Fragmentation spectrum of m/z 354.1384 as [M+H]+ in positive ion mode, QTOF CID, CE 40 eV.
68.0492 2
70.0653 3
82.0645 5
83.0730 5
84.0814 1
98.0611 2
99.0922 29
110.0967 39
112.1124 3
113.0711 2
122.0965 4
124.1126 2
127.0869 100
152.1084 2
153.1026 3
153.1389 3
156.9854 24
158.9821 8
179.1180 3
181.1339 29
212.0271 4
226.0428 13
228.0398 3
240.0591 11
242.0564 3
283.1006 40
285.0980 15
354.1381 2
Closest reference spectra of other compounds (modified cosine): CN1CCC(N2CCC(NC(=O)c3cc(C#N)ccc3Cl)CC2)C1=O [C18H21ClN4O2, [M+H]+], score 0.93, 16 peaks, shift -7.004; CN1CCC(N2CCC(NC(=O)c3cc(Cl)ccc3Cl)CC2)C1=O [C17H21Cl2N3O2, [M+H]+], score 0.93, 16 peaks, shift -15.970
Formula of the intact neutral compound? C17H21ClFN3O2
Precursor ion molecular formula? C17H22ClFN3O2+
Compound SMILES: CN1CCC(N2CCC(NC(=O)c3ccc(Cl)cc3F)CC2)C1=O
Which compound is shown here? 4-chloro-2-fluoro-N-[1-(1-methyl-2-oxopyrrolidin-3-yl)piperidin-4-yl]benzamide
